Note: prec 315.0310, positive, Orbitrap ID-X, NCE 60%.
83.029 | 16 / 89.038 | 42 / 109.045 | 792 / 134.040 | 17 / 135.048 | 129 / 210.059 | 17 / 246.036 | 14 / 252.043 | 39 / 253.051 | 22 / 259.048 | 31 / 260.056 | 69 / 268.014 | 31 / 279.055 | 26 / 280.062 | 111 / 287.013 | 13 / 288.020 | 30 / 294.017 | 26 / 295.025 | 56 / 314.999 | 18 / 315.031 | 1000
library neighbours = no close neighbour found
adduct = [M+H]+
neutral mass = 314.0234
formula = C14H7ClF4N2
neutral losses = FH (hydrogen fluoride) to 295.025, Cl (a chlorine radical) to 280.062
name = 8-chloro-2-(4-fluorophenyl)-6-(trifluoromethyl)imidazo[1,2-a]pyridine
smiles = Fc1ccc(-c2cn3cc(C(F)(F)F)cc(Cl)c3n2)cc1
